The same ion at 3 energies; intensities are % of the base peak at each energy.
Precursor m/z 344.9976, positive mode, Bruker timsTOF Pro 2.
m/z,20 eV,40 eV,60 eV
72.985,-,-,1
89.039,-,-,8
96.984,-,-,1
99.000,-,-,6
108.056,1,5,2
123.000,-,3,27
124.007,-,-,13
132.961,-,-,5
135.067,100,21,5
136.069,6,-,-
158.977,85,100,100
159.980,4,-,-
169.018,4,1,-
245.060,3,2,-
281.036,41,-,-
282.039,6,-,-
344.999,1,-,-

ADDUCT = [M+H]+
FRAGMENTS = 158.977 C7H5Cl2+, 124.007 C7H5Cl+, 123.000 C7H4Cl+
FORMULA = C12H10Cl2N4O2S
SMILES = Cn1cc(C#N)c(NS(=O)(=O)Cc2ccc(Cl)cc2Cl)n1
